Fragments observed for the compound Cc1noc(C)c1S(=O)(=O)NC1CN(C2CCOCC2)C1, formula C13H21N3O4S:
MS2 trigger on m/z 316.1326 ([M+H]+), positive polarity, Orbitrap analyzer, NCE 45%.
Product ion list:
TALL (above 30% of base peak) at m/z 70.0648,67.0539,96.0804.
MEDIUM (5-30%) at m/z 114.0910,55.0540,160.0061,57.0697,43.0177,56.0493,85.0645,316.1327,244.0753,83.0600,42.0337,110.0597,83.0488.
